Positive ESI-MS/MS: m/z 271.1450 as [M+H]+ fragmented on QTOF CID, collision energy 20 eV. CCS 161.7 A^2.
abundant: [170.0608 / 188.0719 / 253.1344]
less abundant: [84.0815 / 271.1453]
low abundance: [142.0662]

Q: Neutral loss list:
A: H2O (water) to 253.1344
Q: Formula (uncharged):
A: C16H18N2O2
Q: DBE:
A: 9
Q: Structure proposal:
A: Cc1ccc2cccc(C(=O)N3CCCC3CO)c2n1
